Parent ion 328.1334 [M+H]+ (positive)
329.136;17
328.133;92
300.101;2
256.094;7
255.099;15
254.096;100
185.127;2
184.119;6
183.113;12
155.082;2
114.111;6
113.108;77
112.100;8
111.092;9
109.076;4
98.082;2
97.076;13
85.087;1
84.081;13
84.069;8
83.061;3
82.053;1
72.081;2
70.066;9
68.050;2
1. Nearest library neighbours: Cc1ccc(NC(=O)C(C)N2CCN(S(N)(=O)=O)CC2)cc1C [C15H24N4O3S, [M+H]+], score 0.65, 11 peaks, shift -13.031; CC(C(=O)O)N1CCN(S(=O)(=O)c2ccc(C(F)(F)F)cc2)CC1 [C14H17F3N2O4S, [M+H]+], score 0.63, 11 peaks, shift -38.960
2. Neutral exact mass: 327.1253
3. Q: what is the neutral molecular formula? C14H21N3O4S
4. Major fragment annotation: 254.096 C11H16N3O2S+, 183.113 C9H15N2O2+, 113.108 C6H13N2+, 111.092 C6H11N2+, 84.081 C5H10N+
5. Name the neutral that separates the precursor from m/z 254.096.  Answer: C3H6O2
6. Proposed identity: ethyl 2-[4-(pyridine-3-sulfonyl)piperazin-1-yl]propanoate
7. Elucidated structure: CCOC(=O)C(C)N1CCN(S(=O)(=O)c2cccnc2)CC1
8. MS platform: Bruker timsTOF Pro 2
9. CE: stepped 20/40/60 eV
10. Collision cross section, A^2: 176.2
